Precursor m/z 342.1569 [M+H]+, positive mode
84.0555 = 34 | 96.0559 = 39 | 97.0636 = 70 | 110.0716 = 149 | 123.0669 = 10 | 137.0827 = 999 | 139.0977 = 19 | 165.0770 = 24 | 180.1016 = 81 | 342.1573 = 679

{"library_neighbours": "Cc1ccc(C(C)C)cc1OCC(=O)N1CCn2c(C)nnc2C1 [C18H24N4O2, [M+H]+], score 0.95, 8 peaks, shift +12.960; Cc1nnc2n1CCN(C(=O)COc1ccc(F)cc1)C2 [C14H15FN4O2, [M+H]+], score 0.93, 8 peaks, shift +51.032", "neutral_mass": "341.1488", "formula": "C17H19N5O3", "smiles": "CCOc1cc(C#N)ccc1OCC(=O)N1CCn2c(C)nnc2C1", "name": "3-ethoxy-4-(2-{3-methyl-5H,6H,7H,8H-[1,2,4]triazolo[4,3-a]pyrazin-7-yl}-2-oxoethoxy)benzonitrile", "instrument": "Bruker timsTOF Pro 2", "collision_energy": "stepped 20/40/60 eV", "ccs": "175.3"}
